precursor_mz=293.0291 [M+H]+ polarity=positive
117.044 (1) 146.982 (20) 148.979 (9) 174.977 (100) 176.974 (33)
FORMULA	C14H7ClF2N2O
SMILES	N#Cc1ccc(NC(=O)c2cc(F)c(F)cc2Cl)cc1
INSTRUMENT	Bruker timsTOF Pro 2
COLLISION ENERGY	40 eV
CCS	163.2
